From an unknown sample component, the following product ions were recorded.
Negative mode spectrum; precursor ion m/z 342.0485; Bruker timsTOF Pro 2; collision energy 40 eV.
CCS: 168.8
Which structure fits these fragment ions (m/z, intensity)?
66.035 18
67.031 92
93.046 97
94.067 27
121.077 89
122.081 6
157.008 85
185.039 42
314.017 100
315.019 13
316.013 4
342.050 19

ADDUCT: [M-H]-
FORMULA: C14H15ClFN3O2S
GROUPS: aniline nitrogen; sulfonamide; benzene ring; pyrazole; aryl fluoride; aryl chloride
SMILES: Cc1cc(F)cc(Cl)c1NS(=O)(=O)c1ccnn1C1CCC1
NAME: N-(2-chloro-4-fluoro-6-methylphenyl)-1-cyclobutyl-1H-pyrazole-5-sulfonamide
